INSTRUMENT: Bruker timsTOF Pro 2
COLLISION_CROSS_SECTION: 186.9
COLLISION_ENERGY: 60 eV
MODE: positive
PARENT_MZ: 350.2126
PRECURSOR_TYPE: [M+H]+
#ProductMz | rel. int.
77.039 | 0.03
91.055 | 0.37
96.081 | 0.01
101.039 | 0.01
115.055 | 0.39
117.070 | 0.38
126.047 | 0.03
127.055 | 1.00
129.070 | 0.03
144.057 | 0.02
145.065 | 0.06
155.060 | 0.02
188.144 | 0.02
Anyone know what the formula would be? C23H27NO2
Structure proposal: O=C(C1CC1c1ccccc1)N1CCC(CO)(Cc2ccccc2)CC1
Record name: {4-benzyl-1-[(1S,2S)-2-phenylcyclopropanecarbonyl]piperidin-4-yl}methanol
